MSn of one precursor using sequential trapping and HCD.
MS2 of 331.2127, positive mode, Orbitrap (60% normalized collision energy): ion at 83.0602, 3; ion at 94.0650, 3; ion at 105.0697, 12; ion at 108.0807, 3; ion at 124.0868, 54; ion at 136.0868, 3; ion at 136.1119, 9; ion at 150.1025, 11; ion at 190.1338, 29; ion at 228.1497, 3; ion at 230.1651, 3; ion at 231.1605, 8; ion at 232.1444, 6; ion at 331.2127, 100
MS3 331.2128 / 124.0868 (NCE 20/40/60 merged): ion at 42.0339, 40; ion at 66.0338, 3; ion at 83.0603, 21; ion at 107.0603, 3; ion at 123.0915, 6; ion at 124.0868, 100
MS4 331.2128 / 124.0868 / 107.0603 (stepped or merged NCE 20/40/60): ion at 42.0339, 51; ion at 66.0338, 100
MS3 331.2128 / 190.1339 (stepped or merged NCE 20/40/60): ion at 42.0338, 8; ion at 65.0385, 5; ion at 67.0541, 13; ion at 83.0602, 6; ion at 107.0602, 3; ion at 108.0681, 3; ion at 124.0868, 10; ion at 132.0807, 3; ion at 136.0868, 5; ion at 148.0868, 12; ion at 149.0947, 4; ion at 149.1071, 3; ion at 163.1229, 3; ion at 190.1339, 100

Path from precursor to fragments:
C18H27N4O2+, minus C12H17NO2 gives C6H10N3+, minus H3N gives C6H7N2+
C18H27N4O2+, minus C7H11NO2 gives C11H16N3+
Adduct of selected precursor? [M+H]+
Assigned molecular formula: C18H26N4O2
Report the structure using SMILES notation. Cc1cc(N2C3CCC2CC2(C3)CN(C)C(=O)C(C)O2)nc(C)n1
